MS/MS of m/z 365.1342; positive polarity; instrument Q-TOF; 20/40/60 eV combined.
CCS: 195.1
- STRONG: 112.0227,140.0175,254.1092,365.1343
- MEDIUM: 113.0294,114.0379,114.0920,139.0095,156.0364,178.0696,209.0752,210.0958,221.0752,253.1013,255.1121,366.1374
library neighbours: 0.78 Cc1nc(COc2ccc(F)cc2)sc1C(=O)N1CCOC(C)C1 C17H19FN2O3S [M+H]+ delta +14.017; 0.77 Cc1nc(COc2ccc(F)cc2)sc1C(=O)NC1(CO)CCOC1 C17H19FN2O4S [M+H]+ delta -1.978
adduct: [M+H]+
formula: C18H21FN2O3S
fragments: 114.0920 C6H12NO+
smiles: COCC(NC(=O)c1sc(COc2ccc(F)cc2)nc1C)C1CC1
